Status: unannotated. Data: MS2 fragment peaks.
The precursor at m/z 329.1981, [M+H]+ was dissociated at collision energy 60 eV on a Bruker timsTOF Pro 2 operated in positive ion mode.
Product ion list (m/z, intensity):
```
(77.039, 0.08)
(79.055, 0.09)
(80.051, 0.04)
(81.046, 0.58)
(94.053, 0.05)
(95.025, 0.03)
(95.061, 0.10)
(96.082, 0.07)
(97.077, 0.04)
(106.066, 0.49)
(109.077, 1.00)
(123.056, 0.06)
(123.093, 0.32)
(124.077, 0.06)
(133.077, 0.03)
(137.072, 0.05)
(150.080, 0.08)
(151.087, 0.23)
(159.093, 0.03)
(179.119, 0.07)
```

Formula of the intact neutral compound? C18H24N4O2. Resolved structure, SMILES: CCc1ccnc(C(=O)NC2CCCOC2c2cnn(CC)c2)c1.
